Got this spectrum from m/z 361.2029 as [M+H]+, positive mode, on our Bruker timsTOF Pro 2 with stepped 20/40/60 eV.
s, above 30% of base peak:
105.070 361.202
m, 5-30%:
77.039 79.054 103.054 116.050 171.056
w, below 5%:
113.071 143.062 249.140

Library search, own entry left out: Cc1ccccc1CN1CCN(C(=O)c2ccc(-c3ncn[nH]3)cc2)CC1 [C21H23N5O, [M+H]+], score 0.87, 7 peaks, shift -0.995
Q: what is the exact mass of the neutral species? 360.1950
Molecular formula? C22H24N4O
Formula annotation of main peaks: 171.056 C10H7N2O+, 116.050 C8H6N+, 105.070 C8H9+, 103.054 C8H7+, 79.054 C6H7+, 77.039 C6H5+
Which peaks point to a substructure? 77.039 = phenyl
Propose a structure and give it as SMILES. Cc1ccccc1CN1CCN(C(=O)c2cncn2-c2ccccc2)CC1
